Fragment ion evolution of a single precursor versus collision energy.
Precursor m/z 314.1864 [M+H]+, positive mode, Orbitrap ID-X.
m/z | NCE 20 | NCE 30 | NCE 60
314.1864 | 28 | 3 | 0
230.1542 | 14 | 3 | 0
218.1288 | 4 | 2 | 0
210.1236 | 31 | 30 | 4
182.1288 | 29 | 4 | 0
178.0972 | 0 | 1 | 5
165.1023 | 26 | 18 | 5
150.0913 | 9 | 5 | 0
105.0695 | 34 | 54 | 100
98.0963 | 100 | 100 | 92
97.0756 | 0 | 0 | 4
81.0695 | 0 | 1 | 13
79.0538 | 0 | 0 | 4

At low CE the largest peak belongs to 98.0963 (C6H12N+); by high CE, 105.0695 (C8H9+) is largest.
- Give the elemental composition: C18H23N3O2
- What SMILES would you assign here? Cc1noc(C2(NC(=O)Cc3ccccc3C)CCCCC2)n1
